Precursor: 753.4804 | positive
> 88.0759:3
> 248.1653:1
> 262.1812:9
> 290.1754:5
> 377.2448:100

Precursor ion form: [2M+H]+. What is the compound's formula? C21H32N2O4. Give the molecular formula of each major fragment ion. 377.2448 C21H33N2O4+; 290.1754 C17H24NO3+; 262.1812 C16H24NO2+. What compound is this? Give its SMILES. CC1(O)CN(C(=O)CC23CC4CC(C2)CC(C(=O)N2CC(C)(O)C2)(C4)C3)C1. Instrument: Bruker timsTOF Pro 2. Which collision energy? 60 eV. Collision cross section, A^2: 274.0.
